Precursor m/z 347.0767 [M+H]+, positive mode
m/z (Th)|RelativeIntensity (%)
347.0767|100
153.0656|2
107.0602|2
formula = C16H12F2N4OS
smiles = Cc1ncnc(C(=O)Nc2nc(-c3ccc(F)cc3F)cs2)c1C
name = N-[4-(2,4-Difluorophenyl)-1,3-thiazol-2-yl]-5,6-dimethylpyrimidine-4-carboxamide
instrument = Orbitrap ID-X
collision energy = 15% (normalized)
